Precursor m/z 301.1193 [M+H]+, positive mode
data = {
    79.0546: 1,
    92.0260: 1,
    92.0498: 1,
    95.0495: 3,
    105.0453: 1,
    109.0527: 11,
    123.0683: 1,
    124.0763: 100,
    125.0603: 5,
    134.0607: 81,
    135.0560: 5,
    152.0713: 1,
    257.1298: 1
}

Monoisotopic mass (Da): 300.1110
From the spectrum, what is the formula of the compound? C16H16N2O4
Inferred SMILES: COc1ccc(C=NOC(=O)Nc2ccccc2OC)cc1
MS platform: Orbitrap ID-X
Energy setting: NCE 20%
